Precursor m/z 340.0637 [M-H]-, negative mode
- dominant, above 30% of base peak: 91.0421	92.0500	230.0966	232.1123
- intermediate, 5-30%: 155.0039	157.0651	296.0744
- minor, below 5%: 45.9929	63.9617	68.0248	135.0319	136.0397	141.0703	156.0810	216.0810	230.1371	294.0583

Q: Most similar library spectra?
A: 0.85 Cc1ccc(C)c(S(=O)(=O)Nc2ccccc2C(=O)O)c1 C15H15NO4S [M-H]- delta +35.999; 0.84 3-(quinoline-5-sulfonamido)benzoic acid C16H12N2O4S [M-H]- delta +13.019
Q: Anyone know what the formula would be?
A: C18H15NO4S
Q: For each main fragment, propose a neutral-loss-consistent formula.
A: 296.0744 C17H14NO2S-; 155.0039 C6H5NO2S-; 92.0500 C6H6N-; 91.0421 C6H5N-
Q: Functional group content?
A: carboxylic acid, aniline nitrogen, sulfonamide, benzene ring
Q: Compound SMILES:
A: Cc1ccc(S(=O)(=O)Nc2ccccc2C(=O)O)c2ccccc12
Q: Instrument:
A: Orbitrap ID-X
Q: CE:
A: NCE 60
